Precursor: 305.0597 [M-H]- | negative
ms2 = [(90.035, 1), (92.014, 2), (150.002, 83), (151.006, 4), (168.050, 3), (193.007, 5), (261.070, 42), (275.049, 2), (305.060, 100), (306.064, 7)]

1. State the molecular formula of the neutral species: C14H14N2O4S
2. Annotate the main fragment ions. 261.070 C13H13N2O2S-, 193.007 C8H5N2O2S-, 150.002 C7H4NOS-
3. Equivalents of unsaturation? 9
4. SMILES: CC1(C(=O)O)CCN(C(=O)c2csc(-c3ccoc3)n2)C1
5. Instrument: Bruker timsTOF Pro 2
6. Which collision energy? stepped 20/40/60 eV
7. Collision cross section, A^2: 186.6
